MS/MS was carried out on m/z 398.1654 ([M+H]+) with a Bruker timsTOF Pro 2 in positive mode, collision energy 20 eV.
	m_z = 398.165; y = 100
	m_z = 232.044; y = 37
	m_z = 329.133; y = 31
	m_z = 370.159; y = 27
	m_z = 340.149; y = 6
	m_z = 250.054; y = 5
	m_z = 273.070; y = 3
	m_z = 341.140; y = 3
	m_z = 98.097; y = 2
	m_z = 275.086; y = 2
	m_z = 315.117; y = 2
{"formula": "C20H23N5O2S", "rdbe": "12", "smiles": "CCOc1ccc(-c2nc(C(=O)N3CCCC(Cn4ccnn4)C3)cs2)cc1"}
